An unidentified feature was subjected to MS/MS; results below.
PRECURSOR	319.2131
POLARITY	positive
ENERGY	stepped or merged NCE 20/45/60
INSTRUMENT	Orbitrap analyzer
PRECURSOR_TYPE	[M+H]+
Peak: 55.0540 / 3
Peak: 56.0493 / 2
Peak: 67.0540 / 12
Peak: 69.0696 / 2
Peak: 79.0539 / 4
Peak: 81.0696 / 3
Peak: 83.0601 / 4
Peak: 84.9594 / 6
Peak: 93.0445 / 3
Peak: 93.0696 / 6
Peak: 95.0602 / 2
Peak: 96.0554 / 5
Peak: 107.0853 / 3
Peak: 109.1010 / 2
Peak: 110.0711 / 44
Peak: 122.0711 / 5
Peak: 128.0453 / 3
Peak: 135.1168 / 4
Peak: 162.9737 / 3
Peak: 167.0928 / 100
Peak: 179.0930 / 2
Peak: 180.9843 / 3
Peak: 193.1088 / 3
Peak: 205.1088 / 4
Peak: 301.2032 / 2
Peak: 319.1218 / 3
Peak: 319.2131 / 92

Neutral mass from [M+H]+: 319.2131 - 1.0073 = 318.2058 Da.
9 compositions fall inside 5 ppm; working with C17H26N4O2 (+0.8 ppm; RDBE 7).
Candidate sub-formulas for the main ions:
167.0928 C7H11N4O+, loss of C10H16O
122.0711 C6H8N3+, loss of C11H19NO2
110.0711 C5H8N3+, loss of C12H19NO2
96.0554 C4H6N3+, loss of C13H21NO2
93.0696 C7H9+, loss of C10H18N4O2
79.0539 C6H7+, loss of C11H20N4O2
67.0540 C5H7+, loss of C12H20N4O2
Likely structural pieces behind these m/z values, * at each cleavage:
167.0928 *Nc1cc2n(n1)CCN(C)C2=O
Hence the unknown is CN1CCn2nc(NC(=O)CCC3CCCCCC3)cc2C1=O, corresponding to C17H26N4O2.
